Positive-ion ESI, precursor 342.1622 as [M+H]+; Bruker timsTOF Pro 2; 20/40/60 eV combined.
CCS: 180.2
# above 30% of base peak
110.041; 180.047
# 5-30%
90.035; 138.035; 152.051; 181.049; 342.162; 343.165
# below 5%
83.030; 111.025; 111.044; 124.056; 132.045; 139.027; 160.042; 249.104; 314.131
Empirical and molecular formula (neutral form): C19H20FN3O2
Molecule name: N-{2-fluoro-5-[3-(phenylamino)pyrrolidine-1-carbonyl]phenyl}acetamide
Putative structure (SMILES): CC(=O)Nc1cc(C(=O)N2CCC(Nc3ccccc3)C2)ccc1F
